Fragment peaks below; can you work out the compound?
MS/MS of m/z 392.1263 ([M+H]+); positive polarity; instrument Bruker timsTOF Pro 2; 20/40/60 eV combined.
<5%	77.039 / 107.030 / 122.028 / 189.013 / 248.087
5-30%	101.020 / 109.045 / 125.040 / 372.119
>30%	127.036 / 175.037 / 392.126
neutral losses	FH (hydrogen fluoride) to 372.119
formula	C16H20F3N3O3S
smiles	c1(F)ccc(OC(F)F)c(Cn2nc(C)c(S(=O)(=O)N(C)CC)c2C)c1
name	1-{[2-(difluoromethoxy)-5-fluorophenyl]methyl}-N-ethyl-N,3,5-trimethyl-1H-pyrazole-4-sulfonamide
